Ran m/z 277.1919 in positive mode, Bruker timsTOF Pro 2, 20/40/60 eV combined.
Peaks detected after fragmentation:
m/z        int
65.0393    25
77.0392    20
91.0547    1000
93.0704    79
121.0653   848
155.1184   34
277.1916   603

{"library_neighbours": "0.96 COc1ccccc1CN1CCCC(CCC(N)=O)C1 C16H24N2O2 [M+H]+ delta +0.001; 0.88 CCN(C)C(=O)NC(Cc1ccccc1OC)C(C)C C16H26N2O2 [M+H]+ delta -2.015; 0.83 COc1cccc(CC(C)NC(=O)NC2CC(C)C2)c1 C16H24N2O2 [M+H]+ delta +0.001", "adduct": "[M+H]+", "neutral_mass": "276.1838", "candidate_formulas": "C9H24N8S (+0.6 ppm), C13H25FN2O3 (-1.1 ppm), C14H29O3P (-2.9 ppm), C16H24N2O2 (+3.1 ppm); 8 CHNOPSFCl formulas within 10 ppm", "formula": "C16H24N2O2", "diagnostic_ions": "91.0547 = benzyl/tropylium, 77.0392 = phenyl", "smiles": "COc1ccccc1CN1CCCC(CC(N)=O)CC1", "name": "2-{1-[(2-methoxyphenyl)methyl]azepan-4-yl}acetamide"}
